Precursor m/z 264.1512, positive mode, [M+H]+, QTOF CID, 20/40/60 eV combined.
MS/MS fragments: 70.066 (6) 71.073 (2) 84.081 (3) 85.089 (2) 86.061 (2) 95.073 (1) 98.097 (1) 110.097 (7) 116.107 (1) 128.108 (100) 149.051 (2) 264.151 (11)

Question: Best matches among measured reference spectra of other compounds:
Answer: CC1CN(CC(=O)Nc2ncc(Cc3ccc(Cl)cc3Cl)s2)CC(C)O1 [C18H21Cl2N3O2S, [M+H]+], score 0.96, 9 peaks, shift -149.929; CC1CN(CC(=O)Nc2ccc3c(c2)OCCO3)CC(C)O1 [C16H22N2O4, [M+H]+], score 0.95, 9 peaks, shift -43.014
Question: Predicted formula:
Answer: C14H18FN3O
Question: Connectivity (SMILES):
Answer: CC1CN(Cc2nc3c(F)cccc3[nH]2)CC(C)O1
